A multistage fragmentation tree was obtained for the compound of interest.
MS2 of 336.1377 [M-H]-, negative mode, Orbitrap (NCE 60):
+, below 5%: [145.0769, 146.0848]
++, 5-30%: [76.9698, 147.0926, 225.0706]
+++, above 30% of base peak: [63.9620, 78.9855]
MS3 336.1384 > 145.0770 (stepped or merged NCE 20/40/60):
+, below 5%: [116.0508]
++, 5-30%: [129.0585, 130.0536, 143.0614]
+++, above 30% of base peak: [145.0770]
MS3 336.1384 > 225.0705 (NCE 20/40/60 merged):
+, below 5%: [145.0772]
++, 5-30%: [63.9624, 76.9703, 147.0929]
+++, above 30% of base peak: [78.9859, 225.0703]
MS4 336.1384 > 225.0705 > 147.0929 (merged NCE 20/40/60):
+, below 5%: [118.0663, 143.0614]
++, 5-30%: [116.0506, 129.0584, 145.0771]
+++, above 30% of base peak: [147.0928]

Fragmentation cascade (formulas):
C16H22N3O3S- -(C7H13NO3S)-> C9H9N2-
C16H22N3O3S- -(C6H9NO)-> C10H13N2O2S- -(CH2O2S)-> C9H11N2-
Question: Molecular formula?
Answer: C16H23N3O3S
Question: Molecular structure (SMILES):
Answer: CS(=O)(=O)Nc1cccc2c1CCN(C(=O)NCC1CCC1)C2
Question: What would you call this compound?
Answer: N-(cyclobutylmethyl)-5-methanesulfonamido-1,2,3,4-tetrahydroisoquinoline-2-carboxamide
